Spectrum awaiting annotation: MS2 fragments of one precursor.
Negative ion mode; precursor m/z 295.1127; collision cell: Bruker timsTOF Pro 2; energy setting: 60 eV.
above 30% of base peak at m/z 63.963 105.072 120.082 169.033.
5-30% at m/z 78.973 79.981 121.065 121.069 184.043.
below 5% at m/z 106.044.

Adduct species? [M-H]-. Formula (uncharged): C14H20N2O3S. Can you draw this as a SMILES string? C1(C(N)=O)CCCC1NS(=O)(=O)c1ccc(CC)cc1.
